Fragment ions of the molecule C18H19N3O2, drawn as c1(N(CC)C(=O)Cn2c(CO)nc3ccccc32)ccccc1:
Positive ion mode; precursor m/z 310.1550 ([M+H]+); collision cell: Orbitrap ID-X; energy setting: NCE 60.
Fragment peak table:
strong (>30%): 106.065 134.097 145.077
medium (5-30%): 67.054 91.054 119.061 124.031 131.061
weak (<5%): 92.050 118.065 143.061 146.097 158.097
